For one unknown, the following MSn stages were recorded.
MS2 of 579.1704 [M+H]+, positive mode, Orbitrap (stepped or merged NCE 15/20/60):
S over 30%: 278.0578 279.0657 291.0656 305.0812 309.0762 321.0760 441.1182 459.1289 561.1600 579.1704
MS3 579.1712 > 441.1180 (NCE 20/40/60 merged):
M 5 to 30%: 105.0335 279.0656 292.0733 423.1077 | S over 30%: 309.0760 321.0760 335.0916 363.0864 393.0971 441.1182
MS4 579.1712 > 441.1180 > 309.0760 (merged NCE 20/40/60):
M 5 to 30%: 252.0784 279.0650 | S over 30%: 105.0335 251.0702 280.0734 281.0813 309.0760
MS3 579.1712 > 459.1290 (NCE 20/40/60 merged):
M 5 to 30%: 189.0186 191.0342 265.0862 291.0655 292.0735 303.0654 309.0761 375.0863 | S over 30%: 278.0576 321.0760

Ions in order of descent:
C27H31O14+ -(C4H10O5)-> C23H21O9+ -(C5H8O4)-> C18H13O5+
C27H31O14+ -(C4H8O4)-> C23H23O10+
Q: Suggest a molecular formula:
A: C27H30O14
Q: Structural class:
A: Phenylpropanoids and polyketides > Flavonoids > Flavonoid glycosides
Q: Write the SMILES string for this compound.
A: c1cccc(-c2cc(=O)c3c(O)c(C4OC(CO)C(O)C(O)C4O)c(O)c(C4OC(CO)C(O)C(O)C4O)c3o2)c1
Q: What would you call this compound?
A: chrisin-6,8-C-glycoside
